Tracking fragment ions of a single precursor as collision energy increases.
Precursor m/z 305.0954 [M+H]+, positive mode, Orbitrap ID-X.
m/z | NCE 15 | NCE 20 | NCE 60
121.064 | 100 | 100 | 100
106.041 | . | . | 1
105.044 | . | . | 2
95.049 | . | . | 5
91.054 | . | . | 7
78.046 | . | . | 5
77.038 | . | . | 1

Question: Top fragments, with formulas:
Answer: 121.064 C8H9O+
Question: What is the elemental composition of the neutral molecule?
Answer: C15H16N2O3S
Question: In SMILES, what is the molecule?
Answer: COc1ccc(CSCC(=O)NN=Cc2ccco2)cc1
